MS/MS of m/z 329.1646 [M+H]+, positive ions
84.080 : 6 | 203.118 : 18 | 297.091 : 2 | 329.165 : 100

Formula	C22H20N2O
Fragments	203.118 C12H15N2O+
Rdbe	14
Name	2-butyl-3-naphthalen-2-ylquinazolin-4-one
Smiles	CCCCc1nc2ccccc2c(=O)n1-c1ccc2ccccc2c1
Instrument	Orbitrap ID-X
Collision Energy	NCE 20
